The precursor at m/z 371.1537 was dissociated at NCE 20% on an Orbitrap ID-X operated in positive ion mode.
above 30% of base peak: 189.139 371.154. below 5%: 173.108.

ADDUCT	[M+H]+
NEUTRAL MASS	370.1463
CANDIDATE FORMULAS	C19H28ClO3P (-0.1 ppm), C19H22N4O2S (+0.2 ppm), C11H18N10O5 (+0.7 ppm), C14H23ClN8S (+2.5 ppm), C16H28F2O3S2 (+4.4 ppm); 44 CHNOPSFCl formulas within 5 ppm
FORMULA	C19H22N4O2S
PRECURSOR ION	C19H23N4O2S+
SMILES	Cc1ccccc1N1CCN(CC2=NS(=O)(=O)c3ccccc3N2)CC1
